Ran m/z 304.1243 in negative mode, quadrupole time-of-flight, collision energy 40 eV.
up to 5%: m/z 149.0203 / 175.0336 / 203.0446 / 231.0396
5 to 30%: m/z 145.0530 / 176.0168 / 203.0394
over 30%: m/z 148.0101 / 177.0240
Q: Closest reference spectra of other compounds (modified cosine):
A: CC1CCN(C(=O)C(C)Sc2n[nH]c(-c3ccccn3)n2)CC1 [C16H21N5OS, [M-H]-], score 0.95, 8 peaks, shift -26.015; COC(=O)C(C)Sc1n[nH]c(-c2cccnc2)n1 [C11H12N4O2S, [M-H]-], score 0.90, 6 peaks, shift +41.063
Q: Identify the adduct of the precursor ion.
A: [M-H]-
Q: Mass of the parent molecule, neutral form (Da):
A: 305.1310
Q: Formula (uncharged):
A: C14H19N5OS
Q: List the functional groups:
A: amide; thioether; pyridine
Q: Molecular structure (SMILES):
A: CCN(CC)C(=O)C(C)Sc1n[nH]c(-c2ccccn2)n1
